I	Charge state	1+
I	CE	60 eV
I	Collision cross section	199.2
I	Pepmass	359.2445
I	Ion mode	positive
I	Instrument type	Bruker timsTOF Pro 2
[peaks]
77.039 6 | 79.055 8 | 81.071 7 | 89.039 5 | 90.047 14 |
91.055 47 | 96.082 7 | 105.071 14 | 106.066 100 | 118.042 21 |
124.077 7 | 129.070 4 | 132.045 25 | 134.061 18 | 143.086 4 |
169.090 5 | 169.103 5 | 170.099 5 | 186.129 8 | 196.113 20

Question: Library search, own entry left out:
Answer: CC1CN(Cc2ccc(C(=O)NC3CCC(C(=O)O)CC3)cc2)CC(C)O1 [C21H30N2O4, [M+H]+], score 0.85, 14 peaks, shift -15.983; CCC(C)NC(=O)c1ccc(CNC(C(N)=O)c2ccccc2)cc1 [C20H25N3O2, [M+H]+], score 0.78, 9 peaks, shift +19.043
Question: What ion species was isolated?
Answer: [M+H]+
Question: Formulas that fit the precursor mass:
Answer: C20H30N4O2 (+1.0 ppm), C17H34ClF3N2 (+2.7 ppm), C15H28F2N8 (-9.1 ppm), C17H31F5N2 (-9.8 ppm); 24 CHNOPSFCl formulas within 10 ppm
Question: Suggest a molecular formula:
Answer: C20H30N4O2
Question: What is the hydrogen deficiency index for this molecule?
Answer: 8
Question: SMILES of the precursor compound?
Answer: CN1CCN(Cc2ccc(C(=O)NC3CCCCC3C(N)=O)cc2)CC1
